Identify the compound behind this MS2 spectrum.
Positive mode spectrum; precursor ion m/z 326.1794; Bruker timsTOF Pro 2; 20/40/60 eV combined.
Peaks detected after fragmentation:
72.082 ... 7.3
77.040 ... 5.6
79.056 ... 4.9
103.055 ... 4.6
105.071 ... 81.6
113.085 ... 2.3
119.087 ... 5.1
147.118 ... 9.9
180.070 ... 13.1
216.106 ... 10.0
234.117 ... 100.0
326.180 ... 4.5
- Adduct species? [M+H]+
- Molecular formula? C17H27NO3S
- SMILES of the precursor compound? c1(C(C)(C)CNC(=O)CS(=O)(=O)CC(C)C)ccccc1C
- What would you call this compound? N-[2-methyl-2-(2-methylphenyl)propyl]-2-(2-methylpropanesulfonyl)acetamide
